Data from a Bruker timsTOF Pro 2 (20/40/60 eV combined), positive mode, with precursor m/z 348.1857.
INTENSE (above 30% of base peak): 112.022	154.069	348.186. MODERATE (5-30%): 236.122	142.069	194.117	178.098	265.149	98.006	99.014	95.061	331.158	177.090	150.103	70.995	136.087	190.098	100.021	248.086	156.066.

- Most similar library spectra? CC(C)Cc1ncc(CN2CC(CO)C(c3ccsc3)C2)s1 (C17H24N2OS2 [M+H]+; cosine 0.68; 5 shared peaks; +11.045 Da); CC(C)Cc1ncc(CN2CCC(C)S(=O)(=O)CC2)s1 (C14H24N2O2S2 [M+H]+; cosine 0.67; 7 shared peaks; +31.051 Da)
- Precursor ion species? [M+H]+
- Formulas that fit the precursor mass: C12H28F2N3O4P (-0.4 ppm), C17H25N5OS (+1.3 ppm), C22H22FN3 (-3.9 ppm), C11H27F2N5O3S (-5.3 ppm); 36 CHNOPSFCl formulas within 10 ppm
- what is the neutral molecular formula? C17H25N5OS
- Peak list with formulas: 236.122 C12H18N3S+, 194.117 C9H14N4O+, 154.069 C8H12NS+, 142.069 C7H12NS+, 112.022 C5H6NS+
- Moieties: lactam; secondary amine; pyrazole; thiazole
- Structure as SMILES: CC(C)Cc1ncc(CNC2CCC(=O)NC2c2cnn(C)c2)s1
